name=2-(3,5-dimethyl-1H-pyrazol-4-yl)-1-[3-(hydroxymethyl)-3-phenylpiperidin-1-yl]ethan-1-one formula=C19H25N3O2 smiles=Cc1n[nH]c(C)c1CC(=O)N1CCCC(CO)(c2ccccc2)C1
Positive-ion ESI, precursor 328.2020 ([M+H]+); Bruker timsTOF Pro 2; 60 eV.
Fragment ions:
68.050/9 [C4H6N+]  82.066/6 [C5H8N+]  91.055/38 [C7H7+]  109.077/100 [C6H9N2+]  115.055/3 [C9H7+]  128.062/3 [C10H8+]  129.070/6 [C10H9+]  174.128/3 [C12H16N+]
CCS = 185.7
